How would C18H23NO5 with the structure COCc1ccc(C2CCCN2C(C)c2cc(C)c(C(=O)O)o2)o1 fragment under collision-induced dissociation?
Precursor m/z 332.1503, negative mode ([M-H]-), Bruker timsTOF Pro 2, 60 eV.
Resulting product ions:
**intense** 111.045 [C6H7O2-]
**moderate** 164.072 [C9H10NO2-] 121.030 [C7H5O2-] 120.044 106.044 [C7H6O-] 93.034 [C6H5O-] 81.034 [C5H5O-]
**faint** 144.040 136.078 [C8H10NO-] 122.058 118.030 [C7H4NO-] 109.067 [C7H9O-] 108.045 [C6H6NO-] 107.053 96.021 [C5H4O2-]
